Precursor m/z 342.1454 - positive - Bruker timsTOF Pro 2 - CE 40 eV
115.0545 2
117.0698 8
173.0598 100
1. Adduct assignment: [M+H]+
2. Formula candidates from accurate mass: C18H19N3O4 (+1.7 ppm), C19H20FN3S (+5.6 ppm), C18H20ClN5 (-7.6 ppm), C14H15N9O2 (+9.5 ppm), C15H20F5NO2 (-9.7 ppm); 54 CHNOPSFCl formulas within 10 ppm
3. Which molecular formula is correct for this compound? C18H19N3O4
4. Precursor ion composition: C18H20N3O4+
5. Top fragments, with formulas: 173.0598 C11H9O2+; 117.0698 C9H9+
6. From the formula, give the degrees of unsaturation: 11
7. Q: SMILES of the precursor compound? Cc1nnc(C2COCCN2C(=O)c2cc3cc(C)c(C)cc3o2)o1
